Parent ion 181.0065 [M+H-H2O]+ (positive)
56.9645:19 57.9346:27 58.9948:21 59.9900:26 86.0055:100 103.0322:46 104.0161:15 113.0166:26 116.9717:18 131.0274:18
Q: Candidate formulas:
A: C5H8F2N2S2 (+0.5 ppm), C7H6N2O3S (-0.6 ppm), C10H2F4 (+2.7 ppm), C7H3F5O (-3.1 ppm); 6 CHNOPSFCl formulas within 5 ppm
Q: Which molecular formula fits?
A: C7H6N2O3S
Q: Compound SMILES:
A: O=C(O)c1cnc2n(c1=O)CCS2
Q: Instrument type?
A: Orbitrap ID-X
Q: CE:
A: 45% (normalized)
